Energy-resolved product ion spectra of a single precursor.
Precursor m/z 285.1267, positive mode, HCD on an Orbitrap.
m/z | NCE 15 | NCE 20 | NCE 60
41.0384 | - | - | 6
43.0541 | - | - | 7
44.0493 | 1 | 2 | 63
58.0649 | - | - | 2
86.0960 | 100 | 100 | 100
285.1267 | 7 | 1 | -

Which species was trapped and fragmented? [M+H]+. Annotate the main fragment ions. 86.0960 C5H12N+, 44.0493 C2H6N+. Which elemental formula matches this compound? C13H20N2O3S. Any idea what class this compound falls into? Thiophenes / Thiophene carboxylic acids and derivatives. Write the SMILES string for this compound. CCCNC(C)C(=O)Nc1c(C)csc1C(=O)OC. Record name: Articaine.
